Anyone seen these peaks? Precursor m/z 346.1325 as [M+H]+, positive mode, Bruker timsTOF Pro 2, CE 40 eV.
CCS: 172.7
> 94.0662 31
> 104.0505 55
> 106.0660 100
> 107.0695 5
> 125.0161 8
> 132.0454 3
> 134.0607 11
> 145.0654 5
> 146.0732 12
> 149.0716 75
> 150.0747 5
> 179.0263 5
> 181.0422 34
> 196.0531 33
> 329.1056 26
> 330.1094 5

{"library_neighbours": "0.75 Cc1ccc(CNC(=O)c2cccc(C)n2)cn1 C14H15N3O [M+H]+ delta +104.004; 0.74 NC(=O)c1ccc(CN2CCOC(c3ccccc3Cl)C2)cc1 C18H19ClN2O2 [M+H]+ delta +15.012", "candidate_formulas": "C18H20ClN3O2 (+2.4 ppm), C8H21ClFN9OS (-2.9 ppm), C10H21F2N5O4S (-8.7 ppm), C12H25Cl2N3O4 (+8.7 ppm), C12H19N5O7 (-9.3 ppm); 65 CHNOPSFCl formulas within 10 ppm", "formula": "C18H20ClN3O2", "fragments": "149.0716 C8H9N2O+, 106.0660 C7H8N+, 104.0505 C7H6N+", "diagnostic_ions": "125.0161 = chlorobenzyl", "smiles": "NC(Cc1ccncc1)C(=O)NC1CCCOc2cc(Cl)ccc21", "name": "(2S)-2-amino-N-(8-chloro-2,3,4,5-tetrahydro-1-benzoxepin-5-yl)-3-(pyridin-4-yl)propanamide"}
